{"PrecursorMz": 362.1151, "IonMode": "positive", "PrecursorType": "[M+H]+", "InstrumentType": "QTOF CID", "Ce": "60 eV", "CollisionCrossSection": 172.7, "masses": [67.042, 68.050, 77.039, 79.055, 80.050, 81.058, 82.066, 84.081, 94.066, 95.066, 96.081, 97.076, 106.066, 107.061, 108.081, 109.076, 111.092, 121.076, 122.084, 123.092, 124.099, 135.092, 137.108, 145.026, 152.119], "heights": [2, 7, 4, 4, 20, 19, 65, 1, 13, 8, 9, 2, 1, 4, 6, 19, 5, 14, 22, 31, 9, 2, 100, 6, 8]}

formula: C15H18F3N3O2S
smiles: c1cccc(S(=O)(=O)NCCc2c(C)nn(C)c2C)c1C(F)(F)F
